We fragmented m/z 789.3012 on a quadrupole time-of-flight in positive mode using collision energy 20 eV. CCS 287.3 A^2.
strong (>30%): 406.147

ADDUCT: [2M+Na]+
FORMULA: C20H19F2N5O
RDBE: 13
